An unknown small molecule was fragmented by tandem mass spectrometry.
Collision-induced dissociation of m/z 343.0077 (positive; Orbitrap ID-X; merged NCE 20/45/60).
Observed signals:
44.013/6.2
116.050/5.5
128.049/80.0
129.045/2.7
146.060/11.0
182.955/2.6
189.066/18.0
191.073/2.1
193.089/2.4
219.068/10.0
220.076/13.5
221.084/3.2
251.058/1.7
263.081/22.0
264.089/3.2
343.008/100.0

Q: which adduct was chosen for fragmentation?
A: [M+H]+
Q: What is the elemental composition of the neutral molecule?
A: C16H11BrN2O2
Q: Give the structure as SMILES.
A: NC(=O)c1cc(Oc2ccc(Br)cc2)nc2ccccc12
